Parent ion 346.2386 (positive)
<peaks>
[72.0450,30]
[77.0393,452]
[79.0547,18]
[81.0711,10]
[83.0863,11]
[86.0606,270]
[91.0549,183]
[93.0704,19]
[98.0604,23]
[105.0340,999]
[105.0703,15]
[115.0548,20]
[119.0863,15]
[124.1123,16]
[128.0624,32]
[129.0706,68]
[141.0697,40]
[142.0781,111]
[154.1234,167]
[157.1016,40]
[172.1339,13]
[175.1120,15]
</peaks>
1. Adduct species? [M+H]+
2. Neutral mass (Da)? 345.2304
3. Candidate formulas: C18H32FNO4 (-0.6 ppm), C21H31NO3 (+2.7 ppm), C15H32N5O2P (+5.7 ppm), C14H28FN7O2 (+7.2 ppm); 14 CHNOPSFCl formulas within 10 ppm
4. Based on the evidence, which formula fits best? C21H31NO3
5. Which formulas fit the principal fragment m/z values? 157.1016 C12H13+, 154.1234 C9H16NO+, 142.0781 C11H10+, 141.0697 C11H9+, 129.0706 C10H9+, 91.0549 C7H7+, 86.0606 C4H8NO+, 77.0393 C6H5+
6. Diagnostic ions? 77.0393 = phenyl
7. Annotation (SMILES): CC(C)(CCC(=O)N1CCOCC1C1CCCC1O)c1ccccc1
8. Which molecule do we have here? 1-[3-(2-hydroxycyclopentyl)morpholin-4-yl]-4-methyl-4-phenylpentan-1-one
9. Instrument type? Bruker timsTOF Pro 2
10. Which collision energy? 60 eV
11. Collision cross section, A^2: 182.1
